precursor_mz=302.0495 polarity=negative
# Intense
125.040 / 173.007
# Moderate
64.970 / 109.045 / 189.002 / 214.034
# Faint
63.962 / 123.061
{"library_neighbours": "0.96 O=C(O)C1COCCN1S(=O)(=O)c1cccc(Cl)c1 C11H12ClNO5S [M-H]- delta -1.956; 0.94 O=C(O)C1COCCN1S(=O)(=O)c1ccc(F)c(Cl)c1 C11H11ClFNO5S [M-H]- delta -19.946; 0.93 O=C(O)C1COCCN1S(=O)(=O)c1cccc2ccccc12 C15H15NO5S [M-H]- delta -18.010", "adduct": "[M-H]-", "formula": "C12H14FNO5S", "fragments": "109.045 C7H6F-; 64.970 HO2S-", "smiles": "C1CN(S(=O)(=O)c2cc(C)cc(F)c2)C(C(=O)O)CO1", "instrument": "Orbitrap ID-X", "collision_energy": "NCE 30%"}
